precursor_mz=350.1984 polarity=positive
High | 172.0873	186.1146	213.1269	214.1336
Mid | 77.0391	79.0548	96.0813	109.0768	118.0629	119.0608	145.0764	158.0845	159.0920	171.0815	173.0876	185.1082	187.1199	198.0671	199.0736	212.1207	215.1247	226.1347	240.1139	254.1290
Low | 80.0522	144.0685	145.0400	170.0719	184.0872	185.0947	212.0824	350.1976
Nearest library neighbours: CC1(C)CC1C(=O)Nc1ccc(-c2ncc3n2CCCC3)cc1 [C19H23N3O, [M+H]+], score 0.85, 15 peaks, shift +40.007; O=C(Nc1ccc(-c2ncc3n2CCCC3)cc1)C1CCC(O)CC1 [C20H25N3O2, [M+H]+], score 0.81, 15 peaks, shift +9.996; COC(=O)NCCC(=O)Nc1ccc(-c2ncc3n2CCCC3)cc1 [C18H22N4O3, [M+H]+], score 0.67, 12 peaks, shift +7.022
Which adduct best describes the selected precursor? [M+H]+
Molecular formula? C20H23N5O
Any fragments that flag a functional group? 77.0391 = phenyl
What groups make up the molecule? amide, benzene ring, imidazole, pyrazole
Putative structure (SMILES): Cc1n[nH]c(C)c1CC(=O)Nc1ccc(-c2ncc3n2CCCC3)cc1
Name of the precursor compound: 2-(3,5-dimethyl-1H-pyrazol-4-yl)-N-(4-{5H,6H,7H,8H-imidazo[1,5-a]pyridin-3-yl}phenyl)acetamide
MS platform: Bruker timsTOF Pro 2
Energy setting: 60 eV
Collision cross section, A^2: 196.3
